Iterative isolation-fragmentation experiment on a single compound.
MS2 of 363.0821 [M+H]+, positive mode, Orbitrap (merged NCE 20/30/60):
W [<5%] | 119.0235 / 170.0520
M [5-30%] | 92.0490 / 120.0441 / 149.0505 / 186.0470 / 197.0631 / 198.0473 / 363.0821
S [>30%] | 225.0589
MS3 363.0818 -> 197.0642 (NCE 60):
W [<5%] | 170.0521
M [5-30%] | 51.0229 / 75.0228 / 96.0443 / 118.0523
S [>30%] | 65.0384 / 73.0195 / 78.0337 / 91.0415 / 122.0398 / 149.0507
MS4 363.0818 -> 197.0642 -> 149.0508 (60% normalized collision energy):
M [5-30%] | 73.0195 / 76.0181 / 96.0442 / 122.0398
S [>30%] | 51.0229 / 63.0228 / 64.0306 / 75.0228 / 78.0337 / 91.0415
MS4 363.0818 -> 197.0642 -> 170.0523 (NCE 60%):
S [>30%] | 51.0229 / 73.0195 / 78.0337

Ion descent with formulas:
C17H14ClF2N4O+ -(C9H7ClO)-> C8H7F2N4+ -(FHN2)-> C8H6FN2+
C17H14ClF2N4O+ -(C9H7ClO)-> C8H7F2N4+ -(CHN)-> C7H6F2N3+
MolecularFormula: C17H13ClF2N4O
Q: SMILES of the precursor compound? O=C(c1ccc2nnc(C(F)F)n2c1)N1CCC1c1ccc(Cl)cc1
